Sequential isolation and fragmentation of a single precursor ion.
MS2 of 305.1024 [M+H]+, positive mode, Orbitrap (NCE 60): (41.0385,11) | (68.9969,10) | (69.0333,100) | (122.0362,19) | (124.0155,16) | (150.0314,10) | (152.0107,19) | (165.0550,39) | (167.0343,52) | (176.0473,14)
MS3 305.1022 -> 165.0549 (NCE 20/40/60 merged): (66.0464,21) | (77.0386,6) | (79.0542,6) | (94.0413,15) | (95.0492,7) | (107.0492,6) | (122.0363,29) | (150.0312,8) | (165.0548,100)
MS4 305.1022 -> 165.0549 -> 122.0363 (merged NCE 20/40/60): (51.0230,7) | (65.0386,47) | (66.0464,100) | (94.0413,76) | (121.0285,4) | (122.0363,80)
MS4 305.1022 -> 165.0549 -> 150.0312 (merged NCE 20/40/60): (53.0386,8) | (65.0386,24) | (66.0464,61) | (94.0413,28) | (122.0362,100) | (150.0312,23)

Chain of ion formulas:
C16H17O6+ -(C7H8O3)-> C9H9O3+ -(C2H3O)-> C7H6O2+
C16H17O6+ -(C7H8O3)-> C9H9O3+ -(CH3)-> C8H6O3+
Question: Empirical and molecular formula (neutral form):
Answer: C16H16O6
Question: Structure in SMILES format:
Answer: COC1=CC(=O)CC(C)C12Oc1cc(OC)cc(O)c1C2=O
